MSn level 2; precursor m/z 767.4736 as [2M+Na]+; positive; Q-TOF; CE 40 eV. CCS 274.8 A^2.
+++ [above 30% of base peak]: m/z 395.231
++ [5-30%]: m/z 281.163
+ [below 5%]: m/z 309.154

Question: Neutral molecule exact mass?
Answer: 372.2413
Question: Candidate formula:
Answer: C22H32N2O3
Question: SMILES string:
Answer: CC(C)C(C)(O)C(=O)N1CCC(C(=O)N(Cc2ccccc2)C2CC2)CC1
Question: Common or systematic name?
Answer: N-benzyl-N-cyclopropyl-1-(2-hydroxy-2,3-dimethylbutanoyl)piperidine-4-carboxamide
